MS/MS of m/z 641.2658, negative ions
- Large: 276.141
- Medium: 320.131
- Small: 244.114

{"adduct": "[2M-H]-", "formula": "C17H20FNO4", "fragments": "320.131 C17H19FNO4-, 276.141 C16H19FNO2-, 244.114 C15H15FNO-", "smiles": "COC1(CC(=O)N2CCc3cc(F)c(C(=O)O)cc3C2)CCC1", "instrument": "Bruker timsTOF Pro 2", "collision_energy": "40 eV", "ccs": "242.4"}
